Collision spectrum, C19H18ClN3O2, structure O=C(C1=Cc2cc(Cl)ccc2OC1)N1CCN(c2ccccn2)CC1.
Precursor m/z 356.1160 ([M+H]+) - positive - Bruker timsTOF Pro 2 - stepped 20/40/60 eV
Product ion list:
s [above 30% of base peak]: 149.016 [C9H6Cl+]	165.011 [C9H6ClO+]	193.006 [C10H6ClO2+]	356.117 [C19H19ClN3O2+] | m [5-30%]: 102.047 [C8H6+] | w [below 5%]: 101.040 [C8H5+]	114.047 [C9H6+]	137.016 [C8H6Cl+]
Collision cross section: 185.4
